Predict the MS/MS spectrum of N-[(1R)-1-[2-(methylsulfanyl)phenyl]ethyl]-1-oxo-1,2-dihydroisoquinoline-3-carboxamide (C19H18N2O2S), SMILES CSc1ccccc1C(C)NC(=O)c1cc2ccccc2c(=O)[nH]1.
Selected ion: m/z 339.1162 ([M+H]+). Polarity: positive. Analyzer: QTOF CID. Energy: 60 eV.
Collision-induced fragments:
<mass>89.039 91.055 103.055 104.063 105.070 117.035 135.027 136.034 144.045 151.058</mass>
<relInt>0.05 0.09 0.08 0.08 0.03 0.02 0.63 1.00 0.14 0.05</relInt>
